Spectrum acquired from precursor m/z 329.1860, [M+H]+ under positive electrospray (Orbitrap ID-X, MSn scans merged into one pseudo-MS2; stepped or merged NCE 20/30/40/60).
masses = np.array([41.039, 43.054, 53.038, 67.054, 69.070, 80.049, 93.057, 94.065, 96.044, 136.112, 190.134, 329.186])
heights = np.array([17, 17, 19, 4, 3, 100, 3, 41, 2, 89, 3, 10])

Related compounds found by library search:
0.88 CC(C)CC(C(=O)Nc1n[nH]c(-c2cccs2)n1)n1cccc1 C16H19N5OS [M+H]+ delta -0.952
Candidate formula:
C19H24N2O3
Product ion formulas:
136.112 C9H14N+; 94.065 C6H8N+; 80.049 C5H6N+; 43.054 C3H7+; 41.039 C3H5+
Substructure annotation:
amide, benzene ring
Structure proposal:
CC(C)CC(C(=O)Nc1ccc2c(c1)OCCCO2)n1cccc1
Annotated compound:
N-(3,4-dihydro-2H-1,5-benzodioxepin-7-yl)-4-methyl-2-(1H-pyrrol-1-yl)pentanamide
